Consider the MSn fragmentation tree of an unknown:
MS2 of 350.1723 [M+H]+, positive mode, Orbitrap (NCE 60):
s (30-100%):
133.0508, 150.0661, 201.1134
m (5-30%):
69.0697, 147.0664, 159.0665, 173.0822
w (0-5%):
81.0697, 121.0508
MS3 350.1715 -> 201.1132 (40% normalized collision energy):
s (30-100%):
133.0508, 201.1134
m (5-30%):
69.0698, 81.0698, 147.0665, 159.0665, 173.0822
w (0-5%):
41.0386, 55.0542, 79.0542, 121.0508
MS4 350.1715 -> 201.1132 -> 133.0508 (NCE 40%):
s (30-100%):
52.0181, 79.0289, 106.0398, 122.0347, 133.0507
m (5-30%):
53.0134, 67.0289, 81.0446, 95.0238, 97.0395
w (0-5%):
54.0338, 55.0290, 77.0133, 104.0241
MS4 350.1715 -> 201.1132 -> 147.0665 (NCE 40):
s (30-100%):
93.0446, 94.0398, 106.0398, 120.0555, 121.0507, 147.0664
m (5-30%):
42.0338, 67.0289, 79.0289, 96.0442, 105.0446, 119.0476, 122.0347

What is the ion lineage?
C18H20N7O+ -(C7H7N3O)-> C11H13N4+ -(C5H8)-> C6H5N4+
C18H20N7O+ -(C7H7N3O)-> C11H13N4+ -(C4H6)-> C7H7N4+
Q: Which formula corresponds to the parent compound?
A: C18H19N7O
Q: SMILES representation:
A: Cc1cn2nc(OCC3CCN(c4nccc(C#N)n4)CC3)ccc2n1
